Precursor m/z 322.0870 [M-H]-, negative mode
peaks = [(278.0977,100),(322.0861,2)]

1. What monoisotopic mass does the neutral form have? 323.0940
2. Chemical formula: C14H17N3O4S
3. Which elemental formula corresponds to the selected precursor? C14H16N3O4S-
4. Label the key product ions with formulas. 278.0977 C13H16N3O2S-
5. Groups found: carboxylic acid; sulfonamide; benzene ring; pyrazole
6. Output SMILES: Cc1cccc(S(=O)(=O)NCCCn2cccn2)c1C(=O)O
7. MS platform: Bruker timsTOF Pro 2
8. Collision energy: 20 eV
9. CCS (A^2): 167.3
